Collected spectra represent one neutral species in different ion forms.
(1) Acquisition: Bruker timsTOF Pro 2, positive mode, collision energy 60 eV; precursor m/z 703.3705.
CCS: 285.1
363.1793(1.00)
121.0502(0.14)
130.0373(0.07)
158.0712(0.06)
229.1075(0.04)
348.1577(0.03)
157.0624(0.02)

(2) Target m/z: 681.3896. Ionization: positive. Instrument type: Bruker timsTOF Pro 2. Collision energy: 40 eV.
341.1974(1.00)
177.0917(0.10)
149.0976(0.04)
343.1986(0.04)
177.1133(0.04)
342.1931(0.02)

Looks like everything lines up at 340.1906 from 703.3705 as [2M+Na]+, 340.1912 from 681.3896 as [2M+H]+ neutral.
Formula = C19H24N4O2
Fragments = from the [2M+Na]+ precursor, 363.1793 C19H24N4NaO2+, 130.0373 C5H5N3Na+
Smiles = Cc1cc(C)c(OCC(=O)N2CCN(c3cnccn3)CC2)c(C)c1
